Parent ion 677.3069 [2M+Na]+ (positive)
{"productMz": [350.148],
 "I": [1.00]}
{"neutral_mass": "327.1583", "formula": "C18H21N3O3", "instrument": "Bruker timsTOF Pro 2", "collision_energy": "stepped 20/40/60 eV", "ccs": "255.7"}
